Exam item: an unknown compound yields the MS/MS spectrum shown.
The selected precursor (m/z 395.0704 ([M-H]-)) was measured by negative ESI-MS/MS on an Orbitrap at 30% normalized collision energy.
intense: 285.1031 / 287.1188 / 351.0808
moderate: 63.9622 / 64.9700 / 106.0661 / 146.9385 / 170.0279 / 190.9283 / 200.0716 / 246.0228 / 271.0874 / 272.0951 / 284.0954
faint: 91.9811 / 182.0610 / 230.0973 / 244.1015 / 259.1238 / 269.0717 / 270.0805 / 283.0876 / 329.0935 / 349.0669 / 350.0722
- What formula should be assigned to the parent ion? C20H15N2O5S-
- Can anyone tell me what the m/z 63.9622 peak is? O2S-
- Molecular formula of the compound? C20H16N2O5S
- What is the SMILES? CN1C(=O)c2cccc3c(S(=O)(=O)N(C)c4ccccc4C(=O)O)ccc1c23
- Chemical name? 2-{methyl[(1-methyl-2-oxo-1,2-dihydrobenzo[cd]indol-6-yl)sulfonyl]amino}benzoic acid
